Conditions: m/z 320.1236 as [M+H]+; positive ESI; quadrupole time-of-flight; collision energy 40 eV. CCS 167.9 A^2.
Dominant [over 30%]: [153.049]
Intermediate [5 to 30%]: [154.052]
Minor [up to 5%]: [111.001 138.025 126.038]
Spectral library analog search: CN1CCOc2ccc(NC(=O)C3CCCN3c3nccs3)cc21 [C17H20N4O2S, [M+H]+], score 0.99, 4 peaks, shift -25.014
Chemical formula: C16H18FN3OS
Name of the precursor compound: N-[(3-fluorophenyl)methyl]-N-methyl-1-(1,3-thiazol-2-yl)pyrrolidine-2-carboxamide
Any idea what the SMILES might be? CN(Cc1cccc(F)c1)C(=O)C1CCCN1c1nccs1
